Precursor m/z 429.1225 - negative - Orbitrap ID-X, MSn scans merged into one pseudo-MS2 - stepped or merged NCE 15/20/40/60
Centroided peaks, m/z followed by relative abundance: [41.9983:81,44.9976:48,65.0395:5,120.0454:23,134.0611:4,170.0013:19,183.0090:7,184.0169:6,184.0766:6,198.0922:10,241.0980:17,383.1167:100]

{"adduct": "[M+HCOO]-", "formula": "C21H21ClN2O3", "fragments": "383.1167 C21H20ClN2O3-; 120.0454 C7H6NO-; 41.9983 CNO-", "neutral_losses": "CH2O2 (formic acid from the adduct) to 383.1167", "smiles": "COc1cc(Cl)ccc1C(=O)N1CC2CC(NC(=O)c3ccccc3)C1C2"}
